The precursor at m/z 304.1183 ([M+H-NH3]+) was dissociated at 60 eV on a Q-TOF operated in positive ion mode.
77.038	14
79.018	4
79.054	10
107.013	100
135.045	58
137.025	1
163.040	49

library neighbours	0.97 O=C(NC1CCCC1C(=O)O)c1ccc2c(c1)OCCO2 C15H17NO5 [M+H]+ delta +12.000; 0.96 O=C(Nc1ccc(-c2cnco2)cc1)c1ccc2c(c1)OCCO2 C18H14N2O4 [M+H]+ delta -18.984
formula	C16H20N2O5
precursor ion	C16H18NO5+
fragments	163.040 C9H7O3+; 135.045 C8H7O2+; 107.013 C6H3O2+
smiles	COCC1(C(N)=O)CCCN1C(=O)c1ccc2c(c1)OCCO2
